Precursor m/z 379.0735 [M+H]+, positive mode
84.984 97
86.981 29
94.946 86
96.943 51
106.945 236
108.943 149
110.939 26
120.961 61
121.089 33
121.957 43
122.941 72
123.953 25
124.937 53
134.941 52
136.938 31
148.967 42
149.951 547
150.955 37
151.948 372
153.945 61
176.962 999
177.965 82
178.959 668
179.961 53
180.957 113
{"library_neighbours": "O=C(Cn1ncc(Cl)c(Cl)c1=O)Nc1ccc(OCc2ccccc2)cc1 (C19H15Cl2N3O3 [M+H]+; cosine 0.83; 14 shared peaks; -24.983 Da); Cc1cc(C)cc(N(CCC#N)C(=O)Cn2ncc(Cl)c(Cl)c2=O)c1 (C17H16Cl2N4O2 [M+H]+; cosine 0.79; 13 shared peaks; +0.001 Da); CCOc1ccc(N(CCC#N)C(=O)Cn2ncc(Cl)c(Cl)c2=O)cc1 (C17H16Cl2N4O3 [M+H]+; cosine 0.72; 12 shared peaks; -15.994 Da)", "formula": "C17H16Cl2N4O2", "fragments": "176.962 C5H3Cl2N2O+; 148.967 C4H3Cl2N2+; 121.089 C8H11N+", "smiles": "Cc1ccc(N(CCC#N)C(=O)Cn2ncc(Cl)c(Cl)c2=O)cc1C", "instrument": "Bruker timsTOF Pro 2", "collision_energy": "60 eV", "ccs": "182.2"}
